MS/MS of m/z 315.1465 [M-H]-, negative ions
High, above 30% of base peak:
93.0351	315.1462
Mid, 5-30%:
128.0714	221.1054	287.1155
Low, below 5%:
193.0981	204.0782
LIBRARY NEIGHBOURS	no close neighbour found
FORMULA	C16H20N4O3
FRAGMENTS	287.1155 C14H15N4O3-, 221.1054 C10H13N4O2-, 128.0714 C6H10NO2-, 93.0351 C6H5O-
SMILES	c1ccccc1OCc1n[nH]c(CNC(=O)C2(OC)CCC2)n1
NAME	1-methoxy-N-{[3-(phenoxymethyl)-1H-1,2,4-triazol-5-yl]methyl}cyclobutane-1-carboxamide
INSTRUMENT	Bruker timsTOF Pro 2
COLLISION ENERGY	20/40/60 eV combined
CCS	182.7
